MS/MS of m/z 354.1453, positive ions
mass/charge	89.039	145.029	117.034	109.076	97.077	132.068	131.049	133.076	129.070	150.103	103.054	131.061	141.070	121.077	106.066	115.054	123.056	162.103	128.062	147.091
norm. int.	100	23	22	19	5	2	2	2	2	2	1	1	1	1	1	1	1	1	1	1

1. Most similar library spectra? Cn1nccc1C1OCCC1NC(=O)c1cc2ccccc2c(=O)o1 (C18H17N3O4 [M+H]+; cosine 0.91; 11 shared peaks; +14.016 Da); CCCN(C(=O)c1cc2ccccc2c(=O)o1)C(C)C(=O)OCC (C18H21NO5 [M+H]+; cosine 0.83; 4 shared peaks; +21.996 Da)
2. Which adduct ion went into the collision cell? [M+H]+
3. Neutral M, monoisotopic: 353.1376
4. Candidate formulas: C19H19N3O4 (+1.3 ppm), C12H16F5N7 (-2.0 ppm), C17H16FN7O (-5.7 ppm), C11H24ClN7O2S (-5.8 ppm), C19H20ClN5 (-7.6 ppm); 67 CHNOPSFCl formulas within 10 ppm
5. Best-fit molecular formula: C19H19N3O4
6. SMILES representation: O1CCC(NC(=O)c2cc3ccccc3c(=O)o2)C1c1cnn(C)c1C
7. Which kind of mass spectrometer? Bruker timsTOF Pro 2
8. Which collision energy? 60 eV
9. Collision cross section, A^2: 191.9
